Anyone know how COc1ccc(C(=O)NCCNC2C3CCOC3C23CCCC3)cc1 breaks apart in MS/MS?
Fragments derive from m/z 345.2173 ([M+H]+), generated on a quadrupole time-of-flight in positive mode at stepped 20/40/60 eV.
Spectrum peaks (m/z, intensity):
m/z 77.0389: 11 C6H5+
m/z 79.0546: 6 C6H7+
m/z 81.0702: 4 C6H9+
m/z 83.0496: 8 C5H7O+
m/z 91.0549: 4 C7H7+
m/z 92.0264: 4 C6H4O+
m/z 107.0498: 8 C7H7O+
m/z 135.0449: 74 C8H7O2+
m/z 151.1126: 9 C10H15O+
m/z 178.0871: 100 C10H12NO2+
m/z 195.1132: 4 C10H15N2O2+
m/z 345.2179: 61 C20H29N2O3+
CCS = 188.9
